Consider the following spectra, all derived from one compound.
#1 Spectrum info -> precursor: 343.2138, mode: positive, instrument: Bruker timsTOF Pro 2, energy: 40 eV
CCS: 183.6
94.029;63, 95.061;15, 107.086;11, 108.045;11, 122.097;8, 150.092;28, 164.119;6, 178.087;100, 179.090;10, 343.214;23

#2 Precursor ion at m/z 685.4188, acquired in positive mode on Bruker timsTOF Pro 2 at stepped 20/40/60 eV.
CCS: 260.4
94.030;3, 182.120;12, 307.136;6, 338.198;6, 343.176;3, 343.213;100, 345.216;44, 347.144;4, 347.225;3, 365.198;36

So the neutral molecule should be 342.2065 from 343.2138 as [M+H]+; 342.2058 from 685.4188 as [2M+H]+.
formula: C19H26N4O2
fragments: from the [2M+H]+ precursor, 343.213 C19H27N4O2+
smiles: CC(C)Cc1cc(C(=O)N2CCC(Cc3cnn(C)c3)C2)cc(O)n1
